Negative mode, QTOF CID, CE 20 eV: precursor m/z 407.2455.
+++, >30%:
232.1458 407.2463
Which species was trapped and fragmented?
[M-H]-
Neutral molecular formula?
C24H32N4O2
What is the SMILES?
CC(C)C(NC(=O)NC1CCN(CC(=O)Nc2ccccc2)CC1)c1ccccc1
Identify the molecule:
2-(4-{[(2-methyl-1-phenylpropyl)carbamoyl]amino}piperidin-1-yl)-N-phenylacetamide
